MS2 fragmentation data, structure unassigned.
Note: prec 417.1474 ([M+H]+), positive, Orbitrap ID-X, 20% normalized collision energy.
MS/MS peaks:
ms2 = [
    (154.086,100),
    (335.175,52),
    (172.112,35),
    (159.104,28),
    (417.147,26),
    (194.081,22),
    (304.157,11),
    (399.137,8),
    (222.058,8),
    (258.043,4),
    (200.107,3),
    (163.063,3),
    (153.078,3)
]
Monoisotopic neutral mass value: 416.1406
Formula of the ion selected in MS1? C21H25N2O5S+
Formula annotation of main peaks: 194.081 C10H12NO3+; 159.104 C11H13N+; 154.086 C8H12NO2+
Peak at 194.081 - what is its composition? C10H12NO3+
Neutral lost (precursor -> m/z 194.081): C11H13NO2S
Give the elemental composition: C21H24N2O5S
Total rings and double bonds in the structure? 11
What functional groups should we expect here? amide; methoxy; benzene ring; indole
Report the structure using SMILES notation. CCCn1cc(S(=O)(=O)CC(=O)Nc2ccc(OC)cc2OC)c2ccccc21
